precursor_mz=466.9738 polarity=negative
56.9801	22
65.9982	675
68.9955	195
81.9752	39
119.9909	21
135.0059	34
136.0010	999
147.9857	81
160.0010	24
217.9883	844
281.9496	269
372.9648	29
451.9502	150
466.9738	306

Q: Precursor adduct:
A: [M-H]-
Q: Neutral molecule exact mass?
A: 467.9828
Q: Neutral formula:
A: C16H12ClF3N2O5S2
Q: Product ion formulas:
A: 451.9502 C15H8ClF3N2O5S2-, 136.0010 C4HF3NO-, 68.9955 CF3-, 65.9982 C3NO-
Q: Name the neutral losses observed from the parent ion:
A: CH3 (a methyl radical) to 451.9502
Q: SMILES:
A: COc1cc(Cl)c(NS(=O)(=O)c2cc(-c3cc(C(F)(F)F)on3)cs2)c(OC)c1
Q: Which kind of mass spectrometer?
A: Orbitrap ID-X, MSn scans merged into one pseudo-MS2
Q: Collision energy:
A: merged NCE 20/30/40/60
